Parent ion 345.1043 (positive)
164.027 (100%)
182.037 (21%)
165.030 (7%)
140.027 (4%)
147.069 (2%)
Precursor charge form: [M+H]+. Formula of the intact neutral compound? C15H21ClN2O3S. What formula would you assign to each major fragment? 182.037 C9H9ClNO+, 164.027 C9H7ClN+, 140.027 C7H7ClN+. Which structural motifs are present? amide, sulfone, aniline nitrogen, benzene ring, aryl chloride. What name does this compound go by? 5-chloro-N-[(1,1-dioxo-1lambda6-thian-4-yl)methyl]-2-(ethylamino)benzamide. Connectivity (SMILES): CCNc1ccc(Cl)cc1C(=O)NCC1CCS(=O)(=O)CC1. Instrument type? Bruker timsTOF Pro 2. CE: 40 eV. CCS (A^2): 177.4.
